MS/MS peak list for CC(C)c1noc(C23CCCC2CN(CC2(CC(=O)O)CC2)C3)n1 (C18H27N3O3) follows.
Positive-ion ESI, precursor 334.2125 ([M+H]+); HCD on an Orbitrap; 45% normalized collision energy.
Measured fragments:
# mass|Height|assignment
43.018|9|C2H3O+
67.054|16|C5H7+
71.049|71|C4H7O+
110.096|100|C7H12N+
138.091|12|C8H12NO+
222.159|15|C12H20N3O+
250.145|12|
